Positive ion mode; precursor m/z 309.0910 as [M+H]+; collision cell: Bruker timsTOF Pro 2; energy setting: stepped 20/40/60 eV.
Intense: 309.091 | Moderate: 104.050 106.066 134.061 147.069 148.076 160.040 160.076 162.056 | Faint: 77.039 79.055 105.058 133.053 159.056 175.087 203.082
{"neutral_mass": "308.0831", "candidate_formulas": "C14H16N2O4S (+2.1 ppm), C7H19ClFN4O4P (+6.7 ppm), C8H16ClF3N4O3 (-8.4 ppm); 62 CHNOPSFCl formulas within 10 ppm", "formula": "C14H16N2O4S", "groups": "amide, sulfone, pyridine, furan", "smiles": "Cc1ccc2oc(C(=O)N3CCS(=O)(=O)CC3C)cc2n1"}
